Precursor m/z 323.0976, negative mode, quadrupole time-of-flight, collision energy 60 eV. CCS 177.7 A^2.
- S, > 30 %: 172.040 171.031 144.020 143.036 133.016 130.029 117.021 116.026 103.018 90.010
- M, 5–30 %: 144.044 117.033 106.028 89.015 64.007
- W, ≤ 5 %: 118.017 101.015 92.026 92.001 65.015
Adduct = [M-H]-
Formula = C17H16N4OS
Precursor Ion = C17H15N4OS-
Groups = nitrile; thioether; benzene ring; pyrazole; pyrimidine
Smiles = C(C)(C)c1ccc(SCc2cc(O)n3ncc(C#N)c3n2)cc1
